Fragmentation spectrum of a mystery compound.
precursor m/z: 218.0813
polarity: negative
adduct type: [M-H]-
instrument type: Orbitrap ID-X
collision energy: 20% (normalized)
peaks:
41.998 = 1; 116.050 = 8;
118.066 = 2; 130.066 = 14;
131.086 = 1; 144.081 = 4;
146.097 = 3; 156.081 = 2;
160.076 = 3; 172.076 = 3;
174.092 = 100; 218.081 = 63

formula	C12H13NO3
smiles	O=C(O)CN1C(=O)CCCc2ccccc21
